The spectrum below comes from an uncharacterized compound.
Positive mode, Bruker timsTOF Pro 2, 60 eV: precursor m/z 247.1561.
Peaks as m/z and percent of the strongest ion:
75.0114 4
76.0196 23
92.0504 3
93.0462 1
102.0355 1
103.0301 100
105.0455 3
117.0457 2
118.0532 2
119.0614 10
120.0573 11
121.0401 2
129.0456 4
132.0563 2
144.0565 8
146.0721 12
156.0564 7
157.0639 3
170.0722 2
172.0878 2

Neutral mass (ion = [M+H]+): 247.1561 - 1.0073 = 246.1488 Da.
The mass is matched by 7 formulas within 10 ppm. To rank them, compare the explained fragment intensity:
C13H18N4O +3.1 ppm, 83%
C10H19FN4O2 -1.5 ppm, 18%
C11H23N2O2P -3.6 ppm, 14%
C8H18F4N4 +8.4 ppm, 7%
best_formula=C13H18N4O ppm_error=+3.1 rdbe=7
Formulas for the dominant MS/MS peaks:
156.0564 C9H6N3+, loss of C4H13NO
146.0721 C8H8N3+, loss of C5H11NO
144.0565 C8H6N3+, loss of C5H13NO
120.0573 C6H6N3+, loss of C7H13NO
119.0614 C7H7N2+, loss of C6H12N2O
103.0301 C6H3N2+, loss of C7H16N2O
76.0196 C5H2N+, loss of C8H17N3O
Fragments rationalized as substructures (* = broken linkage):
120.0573 *N(*)c1ccc(C#N)cn1
103.0301 *c1ccc(C#N)cn1
76.0196 *c1ccc(*)nc1
Pretty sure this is CC(O)CN1CCN(c2ccc(C#N)cn2)CC1 - formula checks out as C13H18N4O.
